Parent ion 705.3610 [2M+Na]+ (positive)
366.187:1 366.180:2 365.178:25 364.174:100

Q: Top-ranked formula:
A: C18H23N5O2
Q: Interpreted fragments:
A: 364.174 C18H23N5NaO2+
Q: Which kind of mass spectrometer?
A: Bruker timsTOF Pro 2
Q: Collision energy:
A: 40 eV
Q: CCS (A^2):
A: 272.7
